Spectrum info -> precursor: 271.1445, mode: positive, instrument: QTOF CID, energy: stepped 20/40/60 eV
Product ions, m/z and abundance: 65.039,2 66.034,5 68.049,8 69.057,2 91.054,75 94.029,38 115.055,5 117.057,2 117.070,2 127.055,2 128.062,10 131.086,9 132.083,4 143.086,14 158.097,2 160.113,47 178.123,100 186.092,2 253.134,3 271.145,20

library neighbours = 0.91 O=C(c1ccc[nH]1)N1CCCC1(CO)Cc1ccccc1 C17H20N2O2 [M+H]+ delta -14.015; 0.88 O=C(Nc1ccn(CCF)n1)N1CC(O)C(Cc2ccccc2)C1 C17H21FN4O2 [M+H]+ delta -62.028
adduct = [M+H]+
formula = C16H18N2O2
smiles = O=C(c1ccc[nH]1)N1CCC(CO)(c2ccccc2)C1
